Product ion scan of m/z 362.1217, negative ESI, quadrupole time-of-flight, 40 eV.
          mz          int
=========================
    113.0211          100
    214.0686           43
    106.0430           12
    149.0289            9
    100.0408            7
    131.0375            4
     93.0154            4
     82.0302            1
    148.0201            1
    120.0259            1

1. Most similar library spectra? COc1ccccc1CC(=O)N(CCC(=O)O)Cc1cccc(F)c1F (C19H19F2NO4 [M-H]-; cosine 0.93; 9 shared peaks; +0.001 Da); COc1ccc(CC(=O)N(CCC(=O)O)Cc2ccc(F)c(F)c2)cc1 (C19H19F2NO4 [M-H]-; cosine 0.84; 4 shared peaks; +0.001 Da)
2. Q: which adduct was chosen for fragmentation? [M-H]-
3. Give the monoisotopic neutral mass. 363.1282
4. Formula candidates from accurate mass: C19H19F2NO4 (+2.1 ppm), C15H26NO5PS (+5.6 ppm), C12H16F3N7O3 (+6.3 ppm); 89 CHNOPSFCl formulas within 10 ppm
5. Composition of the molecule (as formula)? C19H19F2NO4
6. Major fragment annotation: 214.0686 C10H10F2NO2-; 113.0211 C6H3F2-; 106.0430 C7H6O-; 100.0408 C4H6NO2-
7. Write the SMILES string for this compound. COc1ccc(CC(=O)N(CCC(=O)O)Cc2cccc(F)c2F)cc1
